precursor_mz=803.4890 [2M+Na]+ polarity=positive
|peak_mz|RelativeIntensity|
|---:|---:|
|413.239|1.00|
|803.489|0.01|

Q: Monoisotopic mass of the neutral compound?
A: 390.2494
Q: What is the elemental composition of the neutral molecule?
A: C20H33F3N2O2
Q: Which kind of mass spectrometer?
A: Bruker timsTOF Pro 2
Q: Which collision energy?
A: stepped 20/40/60 eV
Q: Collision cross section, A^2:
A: 277.8
